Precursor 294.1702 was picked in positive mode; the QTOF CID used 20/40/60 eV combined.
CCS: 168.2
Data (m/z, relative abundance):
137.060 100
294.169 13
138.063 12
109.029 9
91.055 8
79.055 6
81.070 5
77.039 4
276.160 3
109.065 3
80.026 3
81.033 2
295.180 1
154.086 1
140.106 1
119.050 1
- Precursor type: [M+H]+
- Neutral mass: 293.1627
- PRECURSOR_FORMULA: C16H24NO4+
- Fragment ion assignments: 137.060 C8H9O2+, 109.029 C6H5O2+, 91.055 C7H7+, 81.070 C6H9+, 79.055 C6H7+
- What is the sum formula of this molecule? C16H23NO4
- Does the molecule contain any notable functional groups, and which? amide; alcohol; furan
- Structure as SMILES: CCCc1occc1C(=O)NC1CC(O)C12CCOCC2
